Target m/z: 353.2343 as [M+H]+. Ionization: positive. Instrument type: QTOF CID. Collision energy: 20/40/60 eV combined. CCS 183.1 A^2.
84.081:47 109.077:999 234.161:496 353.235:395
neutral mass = 352.2263
candidate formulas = C21H28N4O (+2.0 ppm), C17H36O5S (-3.8 ppm), C15H33ClN4O3 (+8.2 ppm); 26 CHNOPSFCl formulas within 10 ppm
formula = C21H28N4O
fragments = 234.161 C13H20N3O+, 109.077 C6H9N2+, 84.081 C5H10N+
smiles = Cc1c(CCC(=O)N2CCCC2CN2CCc3ccccc32)cnn1C
